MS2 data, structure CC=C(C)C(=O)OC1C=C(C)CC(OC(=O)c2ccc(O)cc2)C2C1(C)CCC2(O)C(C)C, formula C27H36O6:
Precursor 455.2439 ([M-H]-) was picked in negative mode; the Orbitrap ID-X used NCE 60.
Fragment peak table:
Strong, >30%: m/z 137.024 [C7H5O3-]; 99.045 [C5H7O2-]; 93.034 [C6H5O-]; 92.026 [C6H4O-]
Medium, 5-30%: m/z 217.159 [C15H21O-]; 136.016 [C7H4O3-]; 108.021 [C6H4O2-]; 95.014 [C5H3O2-]
Weak, <5%: m/z 355.191 [C22H27O4-]; 199.149 [C15H19-]
